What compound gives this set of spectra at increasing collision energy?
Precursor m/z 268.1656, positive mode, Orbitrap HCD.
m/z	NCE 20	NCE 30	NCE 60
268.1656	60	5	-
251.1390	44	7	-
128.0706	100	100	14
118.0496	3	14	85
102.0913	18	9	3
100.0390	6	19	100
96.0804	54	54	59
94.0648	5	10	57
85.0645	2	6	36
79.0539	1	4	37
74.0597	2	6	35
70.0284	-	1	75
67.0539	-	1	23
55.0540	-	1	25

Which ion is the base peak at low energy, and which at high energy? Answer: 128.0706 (C6H10NO2+) and 100.0390 (C4H6NO2+), respectively.
- Precursor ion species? [M+H]+
- Which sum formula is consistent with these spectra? C13H21N3O3
- Write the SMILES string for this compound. COC1CCN(C(=O)C(=O)N2CC(N)C3(CC3)C2)C1
- Which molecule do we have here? 1-{7-amino-5-azaspiro[2.4]heptan-5-yl}-2-[(3R)-3-methoxypyrrolidin-1-yl]ethane-1,2-dione
